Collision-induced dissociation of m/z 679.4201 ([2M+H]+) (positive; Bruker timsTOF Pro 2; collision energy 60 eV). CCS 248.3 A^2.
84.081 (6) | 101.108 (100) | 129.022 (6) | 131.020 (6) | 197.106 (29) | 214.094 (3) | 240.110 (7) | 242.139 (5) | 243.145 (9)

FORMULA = C19H25N5O
SMILES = CC1CN(C(=O)NCc2ccc(-n3ccc(C4CC4)n3)cc2)CCN1
